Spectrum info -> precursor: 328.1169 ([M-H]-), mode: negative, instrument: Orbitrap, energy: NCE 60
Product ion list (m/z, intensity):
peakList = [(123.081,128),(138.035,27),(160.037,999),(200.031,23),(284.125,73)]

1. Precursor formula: C16H17F3NO3-
2. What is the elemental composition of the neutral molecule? C16H18F3NO3
3. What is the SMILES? O=C(O)CC1(CC(=O)Nc2ccc(C(F)(F)F)cc2)CCCC1
